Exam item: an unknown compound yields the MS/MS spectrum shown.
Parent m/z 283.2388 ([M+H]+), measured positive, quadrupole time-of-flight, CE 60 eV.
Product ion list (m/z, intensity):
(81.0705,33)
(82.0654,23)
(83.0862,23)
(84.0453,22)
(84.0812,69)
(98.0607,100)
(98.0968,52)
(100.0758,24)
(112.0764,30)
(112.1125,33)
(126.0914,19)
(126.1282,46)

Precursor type [M+H]+; M(neutral) = 283.2388 - 1.0073 = 282.2315 Da.
Only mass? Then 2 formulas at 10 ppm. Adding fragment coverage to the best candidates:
C16H30N2O2 +2.8 ppm, 100%
C9H27FN8O +8.3 ppm, 0%
On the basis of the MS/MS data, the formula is C16H30N2O2 (+2.8 ppm; 3 rings and double bonds).
Main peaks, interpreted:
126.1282 C8H16N+, loss of C8H15NO2
98.0968 C6H12N+, loss of C10H19NO2
98.0607 C5H8NO+, loss of C11H23NO
84.0812 C5H10N+, loss of C11H21NO2; tetrahydropyridinium (piperidine type)
81.0705 C6H9+, loss of C10H22N2O2
Product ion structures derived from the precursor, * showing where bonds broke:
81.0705 *C(*)CC(C)(C)C
Record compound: 1-[2-(2,2-dimethylpropyl)pyrrolidine-1-carbonyl]-4-methoxypiperidine [C16H30N2O2] CC(C)(C)CC1CCCN1C(=O)N1CCC(OC)CC1
Be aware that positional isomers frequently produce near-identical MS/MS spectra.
